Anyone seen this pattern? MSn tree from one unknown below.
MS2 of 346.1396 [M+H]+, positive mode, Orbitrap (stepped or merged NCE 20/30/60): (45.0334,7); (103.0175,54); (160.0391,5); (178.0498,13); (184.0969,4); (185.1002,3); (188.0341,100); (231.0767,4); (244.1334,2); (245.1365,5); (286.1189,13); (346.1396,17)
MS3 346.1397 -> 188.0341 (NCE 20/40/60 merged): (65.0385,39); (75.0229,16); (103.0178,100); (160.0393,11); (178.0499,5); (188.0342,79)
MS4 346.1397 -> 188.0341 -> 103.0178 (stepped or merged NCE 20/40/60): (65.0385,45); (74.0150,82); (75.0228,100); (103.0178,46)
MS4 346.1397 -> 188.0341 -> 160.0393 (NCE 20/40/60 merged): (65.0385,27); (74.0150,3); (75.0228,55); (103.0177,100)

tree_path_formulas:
C17H20N3O5+ -(C7H14N2O2)-> C10H6NO3+ -(C3H3NO2)-> C7H3O+
C17H20N3O5+ -(C7H14N2O2)-> C10H6NO3+ -(CO)-> C9H6NO2+
FORMULA	C17H19N3O5
SMILES	COCC(=O)N1CCN(C(=O)c2ccc3c(c2)C(=O)N(C)C3=O)CC1
